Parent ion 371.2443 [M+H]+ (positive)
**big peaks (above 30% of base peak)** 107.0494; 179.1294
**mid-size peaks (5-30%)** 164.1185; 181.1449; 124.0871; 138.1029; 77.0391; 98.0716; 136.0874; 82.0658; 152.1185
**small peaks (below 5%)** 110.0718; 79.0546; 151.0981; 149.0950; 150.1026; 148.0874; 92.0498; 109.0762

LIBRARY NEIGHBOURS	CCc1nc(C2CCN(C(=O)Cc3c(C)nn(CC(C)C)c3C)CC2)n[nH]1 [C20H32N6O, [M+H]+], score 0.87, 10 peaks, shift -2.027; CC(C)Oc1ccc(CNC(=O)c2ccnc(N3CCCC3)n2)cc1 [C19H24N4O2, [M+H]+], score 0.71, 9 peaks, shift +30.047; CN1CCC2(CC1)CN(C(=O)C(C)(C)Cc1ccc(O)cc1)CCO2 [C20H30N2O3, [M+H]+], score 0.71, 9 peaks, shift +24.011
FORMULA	C21H30N4O2
PRECURSOR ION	C21H31N4O2+
FRAGMENTS	179.1294 C9H15N4+, 164.1185 C9H14N3+, 107.0494 C7H7O+
DIAGNOSTIC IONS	107.0494 = hydroxybenzyl, 77.0391 = phenyl
SMILES	CCc1nc(C2CCN(C(=O)Cc3ccc(OCC(C)C)cc3)CC2)n[nH]1
NAME	1-[4-(5-ethyl-1H-1,2,4-triazol-3-yl)piperidin-1-yl]-2-[4-(2-methylpropoxy)phenyl]ethan-1-one
INSTRUMENT	Bruker timsTOF Pro 2
COLLISION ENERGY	60 eV
CCS	196.8
